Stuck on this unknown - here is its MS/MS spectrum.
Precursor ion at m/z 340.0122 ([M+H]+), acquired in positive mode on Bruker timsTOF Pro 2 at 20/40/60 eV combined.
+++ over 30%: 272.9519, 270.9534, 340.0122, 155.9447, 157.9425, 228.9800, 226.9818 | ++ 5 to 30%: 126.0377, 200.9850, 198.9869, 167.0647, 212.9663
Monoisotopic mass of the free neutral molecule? 339.0041
Which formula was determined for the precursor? C13H15BrN3OS+
Assign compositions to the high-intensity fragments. 212.9663 C7H6BrN2O+, 167.0647 C8H11N2S+, 155.9447 C5H3BrN+, 126.0377 C6H8NS+
Proposed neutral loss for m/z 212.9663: C6H9NS
Give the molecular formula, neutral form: C13H14BrN3OS
Rings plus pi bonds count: 8
Substructure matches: amide, pyridine, thiazole, aryl bromide
Which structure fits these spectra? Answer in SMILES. CC(C)c1ncc(C(=O)N(C)c2ccc(Br)cn2)s1
Compound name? N-(5-bromopyridin-2-yl)-N-methyl-2-(propan-2-yl)-1,3-thiazole-5-carboxamide
